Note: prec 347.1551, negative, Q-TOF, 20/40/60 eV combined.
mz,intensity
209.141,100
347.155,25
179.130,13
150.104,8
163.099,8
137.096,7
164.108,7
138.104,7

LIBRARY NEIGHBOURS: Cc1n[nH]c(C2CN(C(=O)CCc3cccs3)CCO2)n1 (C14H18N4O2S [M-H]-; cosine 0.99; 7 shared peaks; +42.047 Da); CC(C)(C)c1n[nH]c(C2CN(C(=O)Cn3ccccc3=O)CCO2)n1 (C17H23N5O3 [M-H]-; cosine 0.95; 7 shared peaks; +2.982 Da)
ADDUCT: [M-H]-
FORMULA: C17H24N4O2S
FRAGMENTS: 209.141 C10H17N4O-, 179.130 C9H15N4-, 163.099 C8H11N4-, 150.104 C8H12N3-, 138.104 C7H12N3-
NAME: 1-[2-(3-tert-butyl-1H-1,2,4-triazol-5-yl)morpholin-4-yl]-3-(thiophen-2-yl)propan-1-one
SMILES: CC(C)(C)c1n[nH]c(C2CN(C(=O)CCc3cccs3)CCO2)n1
